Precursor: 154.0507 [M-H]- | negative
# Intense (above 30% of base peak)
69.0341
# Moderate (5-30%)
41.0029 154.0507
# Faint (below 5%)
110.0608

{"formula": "C7H9NO3", "fragments": "110.0608 C6H8NO-; 41.0029 C2HO-", "rdbe": "4", "smiles": "n1oc(C)c(CC(=O)O)c1C", "instrument": "Orbitrap ID-X", "collision_energy": "stepped or merged NCE 15/20/60"}
